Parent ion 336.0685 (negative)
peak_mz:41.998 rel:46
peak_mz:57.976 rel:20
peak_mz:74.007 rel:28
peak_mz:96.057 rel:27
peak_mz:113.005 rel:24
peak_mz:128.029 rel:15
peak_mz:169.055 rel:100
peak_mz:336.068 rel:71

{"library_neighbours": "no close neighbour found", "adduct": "[M-H]-", "formula": "C14H16ClN5OS", "precursor_ion": "C14H15ClN5OS-", "diagnostic_ions": "41.998 = cyanate", "smiles": "Cc1nnc(N2CC(NC(=O)NCc3ccc(Cl)cc3)C2)s1", "name": "1-[(4-Chlorophenyl)methyl]-3-[1-(5-methyl-1,3,4-thiadiazol-2-yl)azetidin-3-yl]urea", "instrument": "Orbitrap ID-X, MSn scans merged into one pseudo-MS2", "collision_energy": "NCE 20/30/40/60 merged"}
